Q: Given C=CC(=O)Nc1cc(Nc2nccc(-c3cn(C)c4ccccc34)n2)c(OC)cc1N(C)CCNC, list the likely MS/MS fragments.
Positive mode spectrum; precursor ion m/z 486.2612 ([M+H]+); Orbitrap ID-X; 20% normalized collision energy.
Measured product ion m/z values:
112.076  24; 429.205  38; 468.247  3; 486.263  100
